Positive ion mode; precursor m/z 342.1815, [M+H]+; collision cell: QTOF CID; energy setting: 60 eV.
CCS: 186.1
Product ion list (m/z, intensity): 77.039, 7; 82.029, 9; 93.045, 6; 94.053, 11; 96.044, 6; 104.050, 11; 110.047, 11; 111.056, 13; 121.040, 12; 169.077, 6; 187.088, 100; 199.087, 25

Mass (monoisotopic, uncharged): 341.1739. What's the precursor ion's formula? C19H24N3O3+. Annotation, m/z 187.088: C11H11N2O+. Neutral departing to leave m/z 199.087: C7H13NO2. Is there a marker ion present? 77.039 = phenyl. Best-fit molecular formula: C19H23N3O3. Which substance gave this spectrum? 3,3-dimethyl-N-{[(4-phenoxypyridin-3-yl)carbamoyl]methyl}butanamide. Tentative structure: N(C(=O)CNC(=O)CC(C)(C)C)c1cnccc1Oc1ccccc1.
